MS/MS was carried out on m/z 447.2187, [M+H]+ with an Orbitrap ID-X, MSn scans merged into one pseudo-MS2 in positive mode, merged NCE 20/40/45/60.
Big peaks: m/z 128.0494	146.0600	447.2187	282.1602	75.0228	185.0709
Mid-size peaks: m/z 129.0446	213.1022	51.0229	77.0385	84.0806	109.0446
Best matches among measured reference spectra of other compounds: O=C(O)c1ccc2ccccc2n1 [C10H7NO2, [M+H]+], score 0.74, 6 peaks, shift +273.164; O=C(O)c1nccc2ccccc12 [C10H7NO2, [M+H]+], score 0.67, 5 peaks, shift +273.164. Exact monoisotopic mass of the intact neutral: 446.2118. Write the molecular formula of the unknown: C26H27FN4O2. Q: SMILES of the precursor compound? O=C(c1nccc2ccccc12)N1CCCN(C2CCN(Cc3ccc(F)cc3)C2=O)CC1. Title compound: 1-[(4-FLUOROPHENYL)METHYL]-3-[4-(ISOQUINOLINE-1-CARBONYL)-1,4-DIAZEPAN-1-YL]PYRROLIDIN-2-ONE.
